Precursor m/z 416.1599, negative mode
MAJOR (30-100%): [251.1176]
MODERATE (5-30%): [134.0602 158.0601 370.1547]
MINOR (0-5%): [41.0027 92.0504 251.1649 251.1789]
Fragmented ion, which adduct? [M+HCOO]-. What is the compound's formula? C23H21N3O2. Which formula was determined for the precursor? C24H22N3O4-. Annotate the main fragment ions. 370.1547 C23H20N3O2-; 251.1176 C16H15N2O-; 158.0601 C10H8NO-; 134.0602 C8H8NO-. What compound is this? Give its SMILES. c1ccccc1NC(=O)CC1(C)Nc2ccccc2C(=O)N1c1ccccc1. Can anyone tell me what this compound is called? 2-(2-Methyl-4-oxo-3-phenyl-1,2,3,4-tetrahydro-2-quinazolinyl)-N-phenylacetamide. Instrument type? Orbitrap ID-X. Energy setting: 20% (normalized).
